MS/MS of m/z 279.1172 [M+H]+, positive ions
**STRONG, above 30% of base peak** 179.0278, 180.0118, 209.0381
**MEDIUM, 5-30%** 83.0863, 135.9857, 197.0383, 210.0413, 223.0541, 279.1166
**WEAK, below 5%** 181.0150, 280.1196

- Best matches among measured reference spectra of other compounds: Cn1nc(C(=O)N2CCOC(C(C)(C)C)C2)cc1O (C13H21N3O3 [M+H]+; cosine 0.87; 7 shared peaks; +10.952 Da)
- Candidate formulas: C14H15F5 (+1.9 ppm), C13H23ClO2S (-2.9 ppm), C14H18N2O2S (+3.7 ppm); 28 CHNOPSFCl formulas within 10 ppm
- Assigned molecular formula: C14H18N2O2S
- Fragment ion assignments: 209.0381 C9H9N2O2S+, 197.0383 C8H9N2O2S+, 180.0118 C8H6NO2S+, 179.0278 C8H7N2OS+, 135.9857 C6H2NOS+
- SMILES: CC(C)(C)C1CN(C(=O)c2cscc2C#N)CCO1
- Instrument: Bruker timsTOF Pro 2
- Which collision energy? 20 eV
- CCS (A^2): 166.3
